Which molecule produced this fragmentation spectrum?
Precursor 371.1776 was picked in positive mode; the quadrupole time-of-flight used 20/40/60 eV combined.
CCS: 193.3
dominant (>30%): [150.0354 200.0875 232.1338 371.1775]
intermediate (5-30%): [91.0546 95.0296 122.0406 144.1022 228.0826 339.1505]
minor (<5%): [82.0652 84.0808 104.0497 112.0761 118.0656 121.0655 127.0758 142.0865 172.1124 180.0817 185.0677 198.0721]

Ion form [M+H]+; neutral M computed as 371.1776 - 1.0073 = 370.1703.
Against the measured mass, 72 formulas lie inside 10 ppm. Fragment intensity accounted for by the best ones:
C18H24F2N2O4 -0.2 ppm, 82%
C14H23FN8OS +1.0 ppm, 93%
C21H23FN2O3 +2.8 ppm, 99%
The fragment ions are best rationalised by C21H23FN2O3 (delta +2.8 ppm, RDBE 11).
Reading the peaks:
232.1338 C14H18NO2+, loss of C7H6FNO
200.0875 C13H11FN+, loss of C8H13NO3
150.0354 C8H5FNO+, loss of C13H19NO2
144.1022 C7H14NO2+, loss of C14H10FNO
122.0406 C7H5FN+, loss of C14H19NO3
95.0296 C6H4F+, loss of C15H20N2O3
91.0546 C7H7+, loss of C14H17FN2O3; benzyl/tropylium
The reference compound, COC(=O)C1CCN(C(C(=O)Nc2ccc(F)cc2)c2ccccc2)CC1, has the formula C21H23FN2O3.
